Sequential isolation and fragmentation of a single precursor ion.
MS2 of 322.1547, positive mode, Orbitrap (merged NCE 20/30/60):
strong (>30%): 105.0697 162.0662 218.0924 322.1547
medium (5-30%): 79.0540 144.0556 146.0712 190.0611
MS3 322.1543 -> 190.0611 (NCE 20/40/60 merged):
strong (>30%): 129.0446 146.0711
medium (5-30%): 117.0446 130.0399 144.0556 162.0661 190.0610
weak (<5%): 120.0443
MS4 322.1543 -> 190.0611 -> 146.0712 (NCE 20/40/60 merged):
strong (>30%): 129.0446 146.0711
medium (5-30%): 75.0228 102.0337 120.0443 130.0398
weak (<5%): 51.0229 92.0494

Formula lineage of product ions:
C19H20N3O2+ -(C10H12)-> C9H8N3O2+ -(CO2)-> C8H8N3+
Adduct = [M+H]+
Formula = C19H19N3O2
Smiles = CCOC(=O)c1nc(NC(C)c2ccccc2)c2ccccc2n1
Name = ethyl 4-[(1-phenylethyl)amino]quinazoline-2-carboxylate
